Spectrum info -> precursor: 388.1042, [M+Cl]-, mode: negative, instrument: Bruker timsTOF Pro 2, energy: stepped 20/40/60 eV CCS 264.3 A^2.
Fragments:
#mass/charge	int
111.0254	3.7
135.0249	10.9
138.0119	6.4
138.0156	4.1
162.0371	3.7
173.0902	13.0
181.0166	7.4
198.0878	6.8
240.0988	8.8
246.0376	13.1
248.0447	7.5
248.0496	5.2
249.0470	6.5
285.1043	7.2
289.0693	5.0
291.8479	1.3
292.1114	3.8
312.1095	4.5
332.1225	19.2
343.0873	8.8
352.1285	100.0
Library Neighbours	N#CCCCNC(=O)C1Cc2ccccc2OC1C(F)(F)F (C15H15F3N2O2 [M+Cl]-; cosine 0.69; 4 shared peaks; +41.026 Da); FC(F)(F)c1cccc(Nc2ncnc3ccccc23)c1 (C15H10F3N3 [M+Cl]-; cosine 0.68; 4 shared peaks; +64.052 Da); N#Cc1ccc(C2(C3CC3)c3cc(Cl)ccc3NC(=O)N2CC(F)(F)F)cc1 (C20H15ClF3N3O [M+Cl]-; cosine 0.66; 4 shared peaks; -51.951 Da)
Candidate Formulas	C17H18F3N3O2 (-0.9 ppm), C19H22ClF2NO (-2.8 ppm), C10H21ClFN9S (+9.9 ppm); 65 CHNOPSFCl formulas within 10 ppm
Formula	C17H18F3N3O2
Fragments	352.1285 C17H17F3N3O2-, 332.1225 C17H16F2N3O2-, 292.1114 C17H14N3O2-, 285.1043 C16H14FN2O2-, 248.0447 C12H5F3N3-, 138.0156 C7H2F2N-, 135.0249 C8H4FO-, 111.0254 C6H4FO-
Smiles	CC(C)Cn1ncc(C(=O)NC2COc3cccc(F)c32)c1C(F)F
Name	5-(difluoromethyl)-N-(4-fluoro-2,3-dihydro-1-benzofuran-3-yl)-1-(2-methylpropyl)-1H-pyrazole-4-carboxamide
